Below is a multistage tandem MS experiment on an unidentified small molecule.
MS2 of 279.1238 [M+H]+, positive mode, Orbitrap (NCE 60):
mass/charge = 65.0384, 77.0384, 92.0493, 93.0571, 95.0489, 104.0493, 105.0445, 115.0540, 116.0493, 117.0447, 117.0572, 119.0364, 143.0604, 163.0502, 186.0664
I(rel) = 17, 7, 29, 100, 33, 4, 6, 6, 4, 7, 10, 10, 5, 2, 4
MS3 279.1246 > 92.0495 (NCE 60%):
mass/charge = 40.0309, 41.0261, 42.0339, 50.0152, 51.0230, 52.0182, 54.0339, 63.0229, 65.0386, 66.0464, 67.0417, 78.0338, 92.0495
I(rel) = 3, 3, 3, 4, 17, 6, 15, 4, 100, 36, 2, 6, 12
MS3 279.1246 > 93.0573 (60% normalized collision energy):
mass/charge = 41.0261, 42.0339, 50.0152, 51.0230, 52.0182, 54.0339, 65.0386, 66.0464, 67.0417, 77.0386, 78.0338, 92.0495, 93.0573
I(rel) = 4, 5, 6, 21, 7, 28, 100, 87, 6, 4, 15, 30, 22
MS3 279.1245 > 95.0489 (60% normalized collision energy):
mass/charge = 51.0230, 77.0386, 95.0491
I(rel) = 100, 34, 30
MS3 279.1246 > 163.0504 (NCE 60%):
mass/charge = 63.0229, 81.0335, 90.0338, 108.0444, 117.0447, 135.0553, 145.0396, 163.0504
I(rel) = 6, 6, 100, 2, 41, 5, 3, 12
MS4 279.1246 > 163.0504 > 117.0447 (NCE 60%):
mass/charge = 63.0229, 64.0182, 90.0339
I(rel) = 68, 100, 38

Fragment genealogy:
C16H15N4O+ -(C10H9N3O)-> C6H6N+
C16H15N4O+ -(C10H8N3O)-> C6H7N+
Molecular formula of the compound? C16H14N4O. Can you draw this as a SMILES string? CC1=NN(c2ccccc2)C(=O)C1N=Nc1ccccc1.
